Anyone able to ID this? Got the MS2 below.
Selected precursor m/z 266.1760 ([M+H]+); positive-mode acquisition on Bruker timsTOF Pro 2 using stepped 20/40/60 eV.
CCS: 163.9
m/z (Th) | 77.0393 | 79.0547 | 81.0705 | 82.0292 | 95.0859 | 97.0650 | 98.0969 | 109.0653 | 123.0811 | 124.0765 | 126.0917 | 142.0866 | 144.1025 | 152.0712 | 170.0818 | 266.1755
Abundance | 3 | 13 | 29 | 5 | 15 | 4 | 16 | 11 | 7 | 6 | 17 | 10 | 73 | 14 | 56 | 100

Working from [M+H]+: M = 266.1760 - 1.0073 = 265.1687 Da.
Candidates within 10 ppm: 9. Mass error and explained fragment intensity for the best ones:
C8H23N7OS +0.9 ppm, 54%
C15H23NO3 +3.5 ppm, 100%
C13H25F2NS +4.3 ppm, 41%
C9H24N5O2P +7.4 ppm, 59%
C8H20FN7O2 +9.3 ppm, 59%
Since C15H23NO3 explains more fragment intensity than any rival, it was chosen (+3.5 ppm, RDBE 5).
Which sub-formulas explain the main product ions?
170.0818 C8H12NO3+, loss of C7H12
144.1025 C7H14NO2+, loss of C8H10O
126.0917 C7H12NO+, loss of C8H12O2
98.0969 C6H12N+, loss of C9H12O3
81.0705 C6H9+, loss of C9H15NO3
Fragment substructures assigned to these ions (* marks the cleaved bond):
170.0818 *C(=O)N1CC(C(=O)O)CCC1C
144.1025 *N1CC(C(=O)O)CCC1C
98.0969 *C1CCC(C)N(*)C1
81.0705 *C1=CCCCC1
The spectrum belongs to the C15H23NO3 compound CC1CCC(C(=O)O)CN1C(=O)CC1=CCCCC1.
